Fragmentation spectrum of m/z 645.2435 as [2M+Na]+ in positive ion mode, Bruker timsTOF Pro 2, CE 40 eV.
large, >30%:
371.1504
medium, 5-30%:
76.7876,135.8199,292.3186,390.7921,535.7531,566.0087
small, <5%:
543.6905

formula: C17H17N3O3
precursor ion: C34H34N6NaO6+
